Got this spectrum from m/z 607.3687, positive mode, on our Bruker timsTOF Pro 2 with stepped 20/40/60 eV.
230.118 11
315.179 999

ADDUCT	[2M+Na]+
FORMULA	C15H24N4O2
SMILES	CC1CC2(CCC2)CN1C(=O)CCc1nc(N(C)C)no1
